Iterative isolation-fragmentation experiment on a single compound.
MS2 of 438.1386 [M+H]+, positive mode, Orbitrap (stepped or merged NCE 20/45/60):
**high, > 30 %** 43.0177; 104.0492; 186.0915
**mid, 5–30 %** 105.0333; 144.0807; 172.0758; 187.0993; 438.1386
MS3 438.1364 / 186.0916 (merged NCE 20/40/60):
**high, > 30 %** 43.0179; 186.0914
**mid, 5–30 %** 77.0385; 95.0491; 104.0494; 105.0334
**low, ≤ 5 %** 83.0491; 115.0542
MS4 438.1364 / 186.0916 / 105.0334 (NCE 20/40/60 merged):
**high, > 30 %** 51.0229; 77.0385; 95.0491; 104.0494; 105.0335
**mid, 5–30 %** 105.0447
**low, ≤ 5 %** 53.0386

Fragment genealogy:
C24H24NO5S+, minus C12H12O4S gives C12H12NO+
{"formula": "C24H23NO5S", "name": "Aleglitazar", "smiles": "c1cccc(-c2nc(CCOc3ccc(CC(OC)C(=O)O)c4sccc34)c(C)o2)c1"}
